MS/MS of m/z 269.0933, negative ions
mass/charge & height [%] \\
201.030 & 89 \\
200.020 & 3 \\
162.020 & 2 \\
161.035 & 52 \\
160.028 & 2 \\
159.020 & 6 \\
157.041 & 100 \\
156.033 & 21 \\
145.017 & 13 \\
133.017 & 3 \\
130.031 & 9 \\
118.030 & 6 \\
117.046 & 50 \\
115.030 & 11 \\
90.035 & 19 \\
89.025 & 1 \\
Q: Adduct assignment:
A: [M-H]-
Q: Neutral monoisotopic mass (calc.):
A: 270.1004
Q: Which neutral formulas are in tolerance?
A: C15H14N2O3 (+0.5 ppm), C8H14N8OS (-2.0 ppm), C8H20ClN4O2P (-2.5 ppm), C9H20Cl2N4O (-3.1 ppm); 29 CHNOPSFCl formulas within 10 ppm
Q: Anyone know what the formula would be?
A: C15H14N2O3
Q: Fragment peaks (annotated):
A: 201.030 C10H5N2O3-, 161.035 C8H5N2O2-, 157.041 C9H5N2O-, 156.033 C9H4N2O-, 145.017 C8H3NO2-, 117.046 C7H5N2-, 115.030 C7H3N2-, 90.035 C6H4N-
Q: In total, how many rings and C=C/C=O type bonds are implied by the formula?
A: 10
Q: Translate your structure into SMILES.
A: O=C(CC1C=CCC1)Nc1ccc2c(c1)C(=O)NC2=O
Q: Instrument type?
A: Bruker timsTOF Pro 2
Q: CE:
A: 60 eV
Q: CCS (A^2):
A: 176.3
